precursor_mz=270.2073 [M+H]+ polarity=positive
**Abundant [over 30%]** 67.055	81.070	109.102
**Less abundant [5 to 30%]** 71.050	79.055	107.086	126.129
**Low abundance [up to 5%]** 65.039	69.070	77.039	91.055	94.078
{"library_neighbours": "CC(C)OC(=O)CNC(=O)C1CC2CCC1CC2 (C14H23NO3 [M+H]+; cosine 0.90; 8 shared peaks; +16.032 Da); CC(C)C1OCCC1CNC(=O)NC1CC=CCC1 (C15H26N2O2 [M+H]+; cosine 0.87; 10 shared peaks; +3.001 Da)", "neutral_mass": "269.1991", "candidate_formulas": "C15H27NO3 (+3.5 ppm), C13H24FN5 (-5.8 ppm), C8H24FN7O2 (+9.2 ppm)", "formula": "C15H27NO3", "fragments": "126.129 C8H16N+; 109.102 C8H13+; 81.070 C6H9+; 71.050 C4H7O+; 67.055 C5H7+", "smiles": "COC1C(C)(C)C(NC(=O)CC2CCCO2)C1(C)C", "instrument": "Bruker timsTOF Pro 2", "collision_energy": "40 eV", "ccs": "168.4"}
